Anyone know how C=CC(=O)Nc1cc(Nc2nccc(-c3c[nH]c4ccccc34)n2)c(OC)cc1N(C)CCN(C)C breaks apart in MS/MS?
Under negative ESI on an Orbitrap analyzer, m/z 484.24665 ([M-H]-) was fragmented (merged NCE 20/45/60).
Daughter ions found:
209.08275	12.1 <C12H9N4->
341.11490	6.9
355.13019	10.5 <C20H15N6O->
411.15637	10.0 <C23H19N6O2->
425.17216	37.6 <C24H21N6O2->
484.24475	100.0 <C27H30N7O2->
